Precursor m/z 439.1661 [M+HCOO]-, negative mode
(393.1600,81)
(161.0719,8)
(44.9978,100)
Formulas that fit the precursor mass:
C18H26N4O4S (+1.1 ppm), C18H24ClFN6O (-1.3 ppm), C10H26Cl2F2N10 (-2.0 ppm), C21H25F3N2S (-2.9 ppm), C16H31N2O5PS (-3.1 ppm); 56 CHNOPSFCl formulas within 5 ppm
Empirical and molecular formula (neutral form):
C18H26N4O4S
For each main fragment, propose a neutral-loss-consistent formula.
393.1600 C18H25N4O4S-, 161.0719 C9H9N2O-
Neutral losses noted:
CH2O2 (formic acid from the adduct) to 393.1600
Deduced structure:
Cc1nn(CCNC(=O)C2CCN(S(C)(=O)=O)CC2)c(C)c1-c1ccco1
Instrument:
Orbitrap ID-X
Energy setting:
NCE 20%
